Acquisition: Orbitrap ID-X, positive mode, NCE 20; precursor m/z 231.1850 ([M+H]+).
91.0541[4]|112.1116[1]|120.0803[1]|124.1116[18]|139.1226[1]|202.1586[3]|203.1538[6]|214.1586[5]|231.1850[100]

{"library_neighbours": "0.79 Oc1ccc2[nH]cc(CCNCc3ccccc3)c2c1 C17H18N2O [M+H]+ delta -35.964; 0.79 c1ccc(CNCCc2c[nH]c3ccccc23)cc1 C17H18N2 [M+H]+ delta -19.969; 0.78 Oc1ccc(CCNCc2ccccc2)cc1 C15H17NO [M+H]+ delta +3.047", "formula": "C15H22N2", "fragments": "214.1586 C15H20N+; 203.1538 C13H19N2+; 202.1586 C14H20N+; 124.1116 C8H14N+; 91.0541 C7H7+", "smiles": "c1ccc(CN2CCCCC23CCNC3)cc1"}
